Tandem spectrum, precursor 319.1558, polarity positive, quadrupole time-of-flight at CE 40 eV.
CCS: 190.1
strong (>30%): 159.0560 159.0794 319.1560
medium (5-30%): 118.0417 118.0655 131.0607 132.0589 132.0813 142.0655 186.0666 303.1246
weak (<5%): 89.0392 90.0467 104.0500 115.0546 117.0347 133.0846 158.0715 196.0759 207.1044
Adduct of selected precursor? [M+H]+. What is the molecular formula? C19H18N4O. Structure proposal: Cc1cc(C(=O)N2CC(C)c3ccccc32)ccc1-n1cncn1. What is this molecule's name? 3-methyl-1-[3-methyl-4-(1H-1,2,4-triazol-1-yl)benzoyl]-2,3-dihydro-1H-indole.
